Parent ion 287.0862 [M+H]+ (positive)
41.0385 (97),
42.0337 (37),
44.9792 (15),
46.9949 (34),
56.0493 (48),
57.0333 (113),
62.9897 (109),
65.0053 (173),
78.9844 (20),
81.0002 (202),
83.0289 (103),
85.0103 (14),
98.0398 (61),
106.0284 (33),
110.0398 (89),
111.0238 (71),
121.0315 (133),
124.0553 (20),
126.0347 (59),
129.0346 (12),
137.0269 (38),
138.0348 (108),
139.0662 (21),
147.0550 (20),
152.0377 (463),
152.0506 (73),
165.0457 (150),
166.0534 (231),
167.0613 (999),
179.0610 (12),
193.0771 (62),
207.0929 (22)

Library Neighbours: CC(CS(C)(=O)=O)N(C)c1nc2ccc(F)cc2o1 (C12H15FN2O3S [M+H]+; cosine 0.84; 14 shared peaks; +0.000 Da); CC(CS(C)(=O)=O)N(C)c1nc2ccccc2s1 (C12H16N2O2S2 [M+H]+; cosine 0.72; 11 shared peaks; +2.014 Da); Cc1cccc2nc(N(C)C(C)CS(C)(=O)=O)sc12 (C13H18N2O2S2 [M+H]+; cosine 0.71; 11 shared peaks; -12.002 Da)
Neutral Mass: 286.0787
Candidate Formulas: C12H15FN2O3S (+0.6 ppm), C12H12F6O (-1.1 ppm), C13H19O3PS (-1.1 ppm), C12H13ClF2N4 (-2.6 ppm), C7H16ClFN6OS (+3.6 ppm); 22 CHNOPSFCl formulas within 5 ppm
Formula: C12H15FN2O3S
Rdbe: 6
Smiles: CC(CS(C)(=O)=O)N(C)c1nc2c(F)cccc2o1
Instrument: Orbitrap ID-X
Collision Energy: 60% (normalized)
